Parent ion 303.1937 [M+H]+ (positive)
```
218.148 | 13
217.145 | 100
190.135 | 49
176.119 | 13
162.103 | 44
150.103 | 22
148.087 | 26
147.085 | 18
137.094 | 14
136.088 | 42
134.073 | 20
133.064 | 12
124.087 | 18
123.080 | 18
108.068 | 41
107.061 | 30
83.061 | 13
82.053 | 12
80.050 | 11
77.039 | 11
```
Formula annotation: C15H22N6O
Connectivity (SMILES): c1(C)nc(C)cc(N2CCCCC2c2nc(COC)n[nH]2)n1
Which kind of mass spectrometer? Bruker timsTOF Pro 2
CE: 60 eV
